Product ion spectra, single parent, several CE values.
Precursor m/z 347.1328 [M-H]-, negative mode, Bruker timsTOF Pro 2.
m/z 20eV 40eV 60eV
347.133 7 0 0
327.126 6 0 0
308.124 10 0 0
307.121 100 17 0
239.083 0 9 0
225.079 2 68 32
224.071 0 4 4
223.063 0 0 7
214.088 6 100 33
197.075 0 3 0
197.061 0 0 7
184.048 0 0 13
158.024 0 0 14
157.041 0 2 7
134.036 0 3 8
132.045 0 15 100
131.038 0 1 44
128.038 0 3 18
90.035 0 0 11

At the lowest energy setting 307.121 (C17H15N4O2-) is the base peak; at the highest, 132.045 (C8H6NO-) is.
fragments: 307.121 C17H15N4O2-; 225.079 C12H9N4O-; 158.024 C9H4NO2-; 132.045 C8H6NO-; 128.038 C8H4N2-; 90.035 C6H4N-
formula: C17H18F2N4O2
smiles: Cc1[nH]nc(C(F)F)c1NC(=O)c1cccc(NC(=O)C2CC2C)c1
